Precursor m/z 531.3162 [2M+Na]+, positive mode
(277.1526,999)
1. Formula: C13H22N2O3
2. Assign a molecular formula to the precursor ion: C26H44N4NaO6+
3. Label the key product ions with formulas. 277.1526 C13H22N2NaO3+
4. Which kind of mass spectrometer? Bruker timsTOF Pro 2
5. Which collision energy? 20 eV
6. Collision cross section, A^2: 239.4
